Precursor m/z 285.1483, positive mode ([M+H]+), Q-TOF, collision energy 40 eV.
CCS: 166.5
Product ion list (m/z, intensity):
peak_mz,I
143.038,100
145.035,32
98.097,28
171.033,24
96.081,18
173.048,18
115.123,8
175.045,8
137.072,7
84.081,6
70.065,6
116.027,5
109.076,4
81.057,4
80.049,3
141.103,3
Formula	C13H21ClN4O
Smiles	Cc1nn(CC(=O)NCC2CCN(C)C2)c(C)c1Cl
Name	2-(4-chloro-3,5-dimethyl-1H-pyrazol-1-yl)-N-[(1-methylpyrrolidin-3-yl)methyl]acetamide
